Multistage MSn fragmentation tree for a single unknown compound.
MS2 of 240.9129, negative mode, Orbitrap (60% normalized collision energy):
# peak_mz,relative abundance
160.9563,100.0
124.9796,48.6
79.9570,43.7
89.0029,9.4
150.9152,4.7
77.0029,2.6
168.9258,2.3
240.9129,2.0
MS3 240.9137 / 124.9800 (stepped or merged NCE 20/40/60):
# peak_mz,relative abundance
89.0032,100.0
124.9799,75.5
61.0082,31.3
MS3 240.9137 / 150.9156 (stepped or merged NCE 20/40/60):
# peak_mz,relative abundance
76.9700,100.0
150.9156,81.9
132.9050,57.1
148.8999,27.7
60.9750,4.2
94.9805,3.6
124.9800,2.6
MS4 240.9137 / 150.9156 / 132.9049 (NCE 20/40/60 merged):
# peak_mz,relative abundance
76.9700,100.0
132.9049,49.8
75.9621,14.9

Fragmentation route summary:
C6H3Cl2O4S-, minus ClHO3S gives C6H2ClO-
Which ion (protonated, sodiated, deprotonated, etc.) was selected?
[M-H]-
Formula:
C6H4Cl2O4S
Can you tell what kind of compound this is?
Benzene and substituted derivatives / Benzenesulfonic acids and derivatives
Tentative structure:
O=S(=O)(O)c1cc(Cl)cc(Cl)c1O
